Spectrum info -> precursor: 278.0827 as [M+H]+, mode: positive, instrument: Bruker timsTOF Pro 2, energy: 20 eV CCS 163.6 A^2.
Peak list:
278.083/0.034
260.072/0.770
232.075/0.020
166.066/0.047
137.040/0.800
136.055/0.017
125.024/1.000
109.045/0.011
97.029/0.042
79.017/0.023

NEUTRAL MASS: 277.0750
PRECURSOR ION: C14H13FNO4+
FRAGMENTS: 260.072 C14H11FNO3+, 166.066 C9H9FNO+, 137.040 C8H6FO+, 125.024 C6H5O3+, 97.029 C5H5O2+
NEUTRAL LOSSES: H2O (water) to 260.072
FORMULA: C14H12FNO4
RDBE: 9
GROUPS: carboxylic acid; amide; benzene ring; furan; aryl fluoride
SMILES: Cc1cc(F)cc(C(=O)NCc2ccc(C(=O)O)o2)c1
